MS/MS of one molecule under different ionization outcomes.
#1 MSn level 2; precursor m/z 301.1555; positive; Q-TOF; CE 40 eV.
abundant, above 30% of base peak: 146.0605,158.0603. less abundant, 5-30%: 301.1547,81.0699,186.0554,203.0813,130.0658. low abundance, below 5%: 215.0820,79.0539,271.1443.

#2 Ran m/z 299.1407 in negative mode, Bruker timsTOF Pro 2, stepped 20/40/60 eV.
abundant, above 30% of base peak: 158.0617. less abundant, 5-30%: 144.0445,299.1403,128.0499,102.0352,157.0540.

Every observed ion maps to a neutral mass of 300.1482 from 301.1555 as [M+H]+; 300.1480 from 299.1407 as [M-H]-.
Candidate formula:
C17H20N2O3
Product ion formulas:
from the [M-H]- precursor, 158.0617 C10H8NO-; 157.0540 C10H7NO-; 144.0445 C9H6NO-; 128.0499 C9H6N-
Candidate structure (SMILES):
O=C(Cn1ccc(=O)c2ccccc21)NCCC1CCCO1
